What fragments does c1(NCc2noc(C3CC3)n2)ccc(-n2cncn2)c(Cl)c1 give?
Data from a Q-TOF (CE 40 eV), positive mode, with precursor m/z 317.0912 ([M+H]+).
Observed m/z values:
tall at m/z 180.0330 [C8H7ClN3+], 207.0440 [C9H8ClN4+].
medium at m/z 117.0477, 144.0561 [C8H6N3+], 145.0640, 152.0141, 153.0213, 165.0218, 172.0746, 179.0250, 194.0361.
short at m/z 181.0312.
